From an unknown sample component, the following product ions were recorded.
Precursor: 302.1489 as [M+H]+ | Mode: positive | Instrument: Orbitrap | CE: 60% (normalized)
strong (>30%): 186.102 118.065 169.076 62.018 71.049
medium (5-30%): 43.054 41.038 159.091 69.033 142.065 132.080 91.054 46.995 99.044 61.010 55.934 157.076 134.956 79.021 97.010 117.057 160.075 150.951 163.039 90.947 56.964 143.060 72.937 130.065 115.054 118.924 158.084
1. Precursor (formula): C16H20N3O3+
2. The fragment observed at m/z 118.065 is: C8H8N+
3. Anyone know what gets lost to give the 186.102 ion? C5H8O3
4. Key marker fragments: 91.054 = benzyl/tropylium
5. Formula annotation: C16H19N3O3
6. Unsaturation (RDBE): 9
7. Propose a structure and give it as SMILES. O=C(NCC(O)c1ccc(-n2cccn2)cc1)C1CCOC1
